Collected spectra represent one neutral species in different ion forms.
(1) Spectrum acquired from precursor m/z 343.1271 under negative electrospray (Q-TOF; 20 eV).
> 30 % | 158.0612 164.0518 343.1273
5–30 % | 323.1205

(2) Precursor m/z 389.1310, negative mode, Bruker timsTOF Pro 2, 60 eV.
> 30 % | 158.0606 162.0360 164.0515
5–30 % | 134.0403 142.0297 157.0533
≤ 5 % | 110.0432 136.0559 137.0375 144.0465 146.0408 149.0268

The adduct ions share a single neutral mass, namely 344.1344 from 343.1271 as [M-H]-, 344.1328 from 389.1310 as [M+HCOO]-.
Deduce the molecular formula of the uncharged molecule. C19H18F2N2O2. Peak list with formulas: from the [M-H]- precursor, 323.1205 C19H16FN2O2-; 164.0518 C9H7FNO-; 158.0612 C10H8NO-. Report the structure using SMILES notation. CC(NC(=O)CCc1ccc(F)cc1F)c1ccc2c(c1)CC(=O)N2. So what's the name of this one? 3-(2,4-difluorophenyl)-N-[1-(2-oxo-2,3-dihydro-1H-indol-5-yl)ethyl]propanamide.
